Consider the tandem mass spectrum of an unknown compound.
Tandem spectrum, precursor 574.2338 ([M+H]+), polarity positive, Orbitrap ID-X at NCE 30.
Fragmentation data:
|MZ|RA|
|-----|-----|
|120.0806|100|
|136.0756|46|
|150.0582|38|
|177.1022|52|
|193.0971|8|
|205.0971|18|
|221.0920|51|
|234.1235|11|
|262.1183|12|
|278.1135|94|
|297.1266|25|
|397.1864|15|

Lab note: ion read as [M+H]+, so M = 574.2338 - 1.0073 = 573.2265 Da.
Neutral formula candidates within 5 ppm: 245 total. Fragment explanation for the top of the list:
C26H33FN7O5P +0.1 ppm, 100%
C27H33ClFN7O4 -0.2 ppm, 100%
C27H32F5N3O5 +0.5 ppm, 100%
C33H33F2N3O2S +0.6 ppm, 100%
C27H35N5O7S +1.4 ppm, 100%
The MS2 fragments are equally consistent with C27H35N5O7S and with C27H32F5N3O5; C27H35N5O7S is the formula (+1.4 ppm, RDBE 13).
Which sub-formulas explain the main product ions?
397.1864 C21H25N4O4+, loss of C6H11NO3S
297.1266 C14H21N2O3S+, loss of C13H15N3O4
278.1135 C13H16N3O4+, loss of C14H20N2O3S
221.0920 C11H13N2O3+, loss of C16H23N3O4S
205.0971 C11H13N2O2+, loss of C16H23N3O5S
177.1022 C10H13N2O+, loss of C17H23N3O6S
150.0582 C5H12NO2S+, loss of C22H24N4O5
136.0756 C8H10NO+, loss of C19H26N4O6S; tyrosine immonium
120.0806 C8H10N+, loss of C19H26N4O7S; phenylalanine immonium
These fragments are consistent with MET-enkephalin, C27H35N5O7S (CSCCC(NC(=O)C(Cc1ccccc1)NC(=O)CNC(=O)CNC(=O)C(N)Cc1ccc(O)cc1)C(=O)O).
Remember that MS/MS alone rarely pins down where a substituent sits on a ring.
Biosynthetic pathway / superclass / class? Amino acids and Peptides; Small peptides
